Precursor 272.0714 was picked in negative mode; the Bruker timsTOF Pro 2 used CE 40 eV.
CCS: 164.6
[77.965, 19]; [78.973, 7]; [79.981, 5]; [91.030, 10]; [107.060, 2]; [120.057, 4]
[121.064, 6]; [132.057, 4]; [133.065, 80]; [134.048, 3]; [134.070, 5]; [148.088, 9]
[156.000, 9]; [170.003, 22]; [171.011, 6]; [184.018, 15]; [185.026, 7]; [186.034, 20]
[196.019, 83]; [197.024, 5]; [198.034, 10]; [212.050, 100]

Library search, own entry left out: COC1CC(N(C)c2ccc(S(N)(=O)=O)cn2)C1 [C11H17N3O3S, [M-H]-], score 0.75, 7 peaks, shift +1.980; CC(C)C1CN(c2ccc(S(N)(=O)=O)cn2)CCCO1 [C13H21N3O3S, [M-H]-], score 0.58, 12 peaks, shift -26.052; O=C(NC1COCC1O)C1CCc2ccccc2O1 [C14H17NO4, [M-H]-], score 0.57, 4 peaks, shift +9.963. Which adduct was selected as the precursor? [M-H]-. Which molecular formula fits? C10H15N3O4S. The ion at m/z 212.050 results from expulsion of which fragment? C2H4O2. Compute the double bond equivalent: 5. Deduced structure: CN(c1ccc(S(N)(=O)=O)cn1)C1COCC1O.
